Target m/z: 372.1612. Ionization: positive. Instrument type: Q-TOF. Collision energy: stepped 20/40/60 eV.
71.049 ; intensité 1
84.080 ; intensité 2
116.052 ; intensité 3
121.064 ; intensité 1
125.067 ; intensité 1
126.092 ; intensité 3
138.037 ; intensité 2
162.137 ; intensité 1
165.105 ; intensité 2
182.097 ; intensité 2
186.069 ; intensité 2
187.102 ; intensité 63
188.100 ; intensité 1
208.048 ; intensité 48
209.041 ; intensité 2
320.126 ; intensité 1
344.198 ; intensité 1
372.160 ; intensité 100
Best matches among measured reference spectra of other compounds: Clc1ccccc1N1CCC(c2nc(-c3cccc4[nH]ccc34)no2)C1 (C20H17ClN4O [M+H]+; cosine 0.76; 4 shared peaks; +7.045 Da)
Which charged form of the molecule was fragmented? [M+Na]+
Formulas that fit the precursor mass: C12H27N7OS2 (+0.4 ppm), C17H21F2N5O (+1.6 ppm), C13H26F3NO6 (+2.2 ppm), C11H23F4N5O3 (-4.9 ppm), C16H29Cl2N3O (+9.2 ppm); 38 CHNOPSFCl formulas within 10 ppm
What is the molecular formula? C17H21F2N5O
Which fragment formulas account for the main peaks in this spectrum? 208.048 C10H7N3NaO+, 187.102 C7H14F2N2Na+, 126.092 C7H12NO+
Assigned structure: O=C(Nc1ccn(-c2ccccc2)n1)NC1CCN(CC(F)F)CC1
